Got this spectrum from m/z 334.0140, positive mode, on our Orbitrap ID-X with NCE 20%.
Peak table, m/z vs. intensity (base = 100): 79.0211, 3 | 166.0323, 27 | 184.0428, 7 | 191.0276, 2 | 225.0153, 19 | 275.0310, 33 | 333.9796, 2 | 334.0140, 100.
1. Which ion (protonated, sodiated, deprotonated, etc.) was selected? [M+H]+
2. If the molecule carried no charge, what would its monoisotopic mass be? 333.0064
3. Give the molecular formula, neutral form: C14H11N3OS3
4. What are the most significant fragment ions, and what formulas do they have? 225.0153 C9H9N2OS2+
5. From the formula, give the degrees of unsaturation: 11
6. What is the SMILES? Cc1sc2nc3n(c(=O)c2c1C)N=C(c1cccs1)CS3
